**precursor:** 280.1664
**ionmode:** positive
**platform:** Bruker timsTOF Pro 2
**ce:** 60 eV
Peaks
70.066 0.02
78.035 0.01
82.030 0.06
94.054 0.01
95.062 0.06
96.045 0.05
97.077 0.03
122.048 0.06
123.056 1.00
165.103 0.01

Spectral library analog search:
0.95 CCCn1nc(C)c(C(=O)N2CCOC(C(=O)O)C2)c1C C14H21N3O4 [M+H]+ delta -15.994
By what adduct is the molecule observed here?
[M+H]+
Q: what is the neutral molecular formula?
C14H21N3O3
Identify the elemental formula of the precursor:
C14H22N3O3+
2D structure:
CCCn1nc(C)c(C(=O)N2CCC(C(=O)O)C2)c1C
